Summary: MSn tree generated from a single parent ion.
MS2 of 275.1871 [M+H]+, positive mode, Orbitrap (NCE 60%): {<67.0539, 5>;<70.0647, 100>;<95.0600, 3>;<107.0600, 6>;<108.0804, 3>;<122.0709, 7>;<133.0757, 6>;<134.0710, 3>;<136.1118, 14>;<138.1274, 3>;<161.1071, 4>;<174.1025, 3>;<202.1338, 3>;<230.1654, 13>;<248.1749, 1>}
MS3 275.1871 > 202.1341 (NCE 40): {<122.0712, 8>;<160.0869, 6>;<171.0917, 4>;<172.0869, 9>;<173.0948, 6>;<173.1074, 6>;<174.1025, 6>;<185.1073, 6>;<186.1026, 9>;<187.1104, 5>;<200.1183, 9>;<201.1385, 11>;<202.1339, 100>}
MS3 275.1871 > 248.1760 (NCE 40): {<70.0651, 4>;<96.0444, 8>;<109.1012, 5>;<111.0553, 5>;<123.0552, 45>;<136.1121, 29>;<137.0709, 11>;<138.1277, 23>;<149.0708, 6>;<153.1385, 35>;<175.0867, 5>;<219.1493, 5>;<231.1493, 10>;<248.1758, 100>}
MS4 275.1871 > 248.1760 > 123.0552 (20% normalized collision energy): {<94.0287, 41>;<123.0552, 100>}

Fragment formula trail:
C15H23N4O+ -(C3H7NO)-> C12H16N3+
C15H23N4O+ -(CHN)-> C14H22N3O+ -(C8H15N)-> C6H7N2O+
1. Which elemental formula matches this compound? C15H22N4O
2. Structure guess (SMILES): N1(c2ccnc(C(N)=O)c2)CCC(C2CCCN2)CC1
